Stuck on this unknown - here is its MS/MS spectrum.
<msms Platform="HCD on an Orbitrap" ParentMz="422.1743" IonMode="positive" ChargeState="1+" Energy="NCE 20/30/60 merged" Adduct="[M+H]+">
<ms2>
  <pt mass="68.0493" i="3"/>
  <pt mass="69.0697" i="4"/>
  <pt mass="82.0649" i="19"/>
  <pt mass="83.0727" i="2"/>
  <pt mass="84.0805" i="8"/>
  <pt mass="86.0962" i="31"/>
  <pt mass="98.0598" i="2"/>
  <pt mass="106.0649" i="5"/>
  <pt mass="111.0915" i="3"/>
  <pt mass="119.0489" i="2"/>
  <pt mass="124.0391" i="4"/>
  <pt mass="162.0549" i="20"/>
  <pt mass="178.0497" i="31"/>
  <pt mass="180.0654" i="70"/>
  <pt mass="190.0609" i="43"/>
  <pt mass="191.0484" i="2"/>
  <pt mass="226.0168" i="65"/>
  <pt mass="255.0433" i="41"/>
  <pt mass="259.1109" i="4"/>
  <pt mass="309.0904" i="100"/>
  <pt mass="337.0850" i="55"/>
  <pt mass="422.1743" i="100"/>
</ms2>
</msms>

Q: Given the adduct [M+H]+, what is the neutral mass? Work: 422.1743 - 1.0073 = 421.1670 Da.
Elemental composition C20H27N3O5S (-0.3 ppm, RDBE 9), picked from 75 formulas within 5 ppm.
MS2 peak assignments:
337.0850 C15H17N2O5S+, loss of C5H11N
309.0904 C14H17N2O4S+, loss of C6H11NO
255.0433 C10H11N2O4S+, loss of C10H17NO
226.0168 C9H8NO4S+, loss of C11H20N2O
162.0549 C9H8NO2+, loss of C11H20N2O3S
86.0962 C5H12N+, loss of C15H16N2O5S
82.0649 C5H8N+, loss of C15H20N2O5S
Fragmentation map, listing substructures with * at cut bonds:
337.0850 *C(=O)C1CCN(S(=O)(=O)c2ccc3c(c2)NC(=O)C(C)O3)CC1
309.0904 *C1CCN(S(=O)(=O)c2ccc3c(c2)NC(=O)C(C)O3)CC1
226.0168 *S(=O)(=O)c1ccc2c(c1)NC(=O)C(C)O2
162.0549 *c1ccc2c(c1)NC(=O)C(C)O2
The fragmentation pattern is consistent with CC1Oc2ccc(S(=O)(=O)N3CCC(C(=O)NC4CCCC4)CC3)cc2NC1=O, formula C20H27N3O5S.
